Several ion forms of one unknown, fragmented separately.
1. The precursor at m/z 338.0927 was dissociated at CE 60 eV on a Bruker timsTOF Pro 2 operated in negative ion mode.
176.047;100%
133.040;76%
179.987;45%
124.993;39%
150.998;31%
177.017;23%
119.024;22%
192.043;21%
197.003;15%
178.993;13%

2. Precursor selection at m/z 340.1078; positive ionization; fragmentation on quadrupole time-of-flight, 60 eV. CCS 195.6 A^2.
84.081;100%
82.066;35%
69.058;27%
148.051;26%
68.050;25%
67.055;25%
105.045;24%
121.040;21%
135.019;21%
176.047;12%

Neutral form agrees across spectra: 339.1000 from 338.0927 as [M-H]-, 339.1005 from 340.1078 as [M+H]+.
{"formula": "C13H17N5O4S", "fragments": "from the [M-H]- precursor, 179.987 C6H2N3O2S-; 176.047 C8H6N3O2-", "smiles": "Cn1c(=O)[nH]c(=O)c2cc(S(=O)(=O)NC(CN)C3CC3)cnc21"}
